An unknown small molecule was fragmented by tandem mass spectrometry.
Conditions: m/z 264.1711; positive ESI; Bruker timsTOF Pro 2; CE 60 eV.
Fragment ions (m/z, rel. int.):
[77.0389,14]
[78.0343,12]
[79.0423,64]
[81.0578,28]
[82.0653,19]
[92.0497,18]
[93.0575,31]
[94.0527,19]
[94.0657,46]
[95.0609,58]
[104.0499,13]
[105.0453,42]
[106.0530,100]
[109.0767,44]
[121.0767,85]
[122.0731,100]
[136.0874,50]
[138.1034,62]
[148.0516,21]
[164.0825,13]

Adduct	[M+H]+
Formula	C14H21N3O2
Smiles	CC1OCCCC1C(=O)Nc1ccc(N(C)C)cn1
Name	N-[5-(dimethylamino)pyridin-2-yl]-2-methyloxane-3-carboxamide
